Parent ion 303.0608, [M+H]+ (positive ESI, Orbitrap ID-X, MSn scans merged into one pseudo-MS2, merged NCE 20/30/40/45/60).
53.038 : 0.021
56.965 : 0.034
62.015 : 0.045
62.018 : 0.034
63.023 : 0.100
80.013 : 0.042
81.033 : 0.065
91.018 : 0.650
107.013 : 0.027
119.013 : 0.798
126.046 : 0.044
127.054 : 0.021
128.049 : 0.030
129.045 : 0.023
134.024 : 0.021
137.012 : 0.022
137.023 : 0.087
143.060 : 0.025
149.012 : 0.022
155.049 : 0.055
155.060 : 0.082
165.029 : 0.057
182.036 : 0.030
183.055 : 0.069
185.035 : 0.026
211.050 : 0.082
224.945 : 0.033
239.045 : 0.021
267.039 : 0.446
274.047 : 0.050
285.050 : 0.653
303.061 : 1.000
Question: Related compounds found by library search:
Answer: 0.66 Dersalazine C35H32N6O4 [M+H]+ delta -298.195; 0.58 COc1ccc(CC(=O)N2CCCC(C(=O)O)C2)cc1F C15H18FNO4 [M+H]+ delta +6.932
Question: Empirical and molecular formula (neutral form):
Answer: C14H10N2O6
Question: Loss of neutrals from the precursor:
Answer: H2O (water) to 285.050
Question: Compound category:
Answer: Organoheterocyclic compounds / Azobenzenes
Question: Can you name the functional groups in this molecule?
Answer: carboxylic acid; phenol; benzene ring
Question: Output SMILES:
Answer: c1c(N=Nc2ccc(O)c(C(=O)O)c2)ccc(O)c1C(=O)O
Question: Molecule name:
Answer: Olsalazine
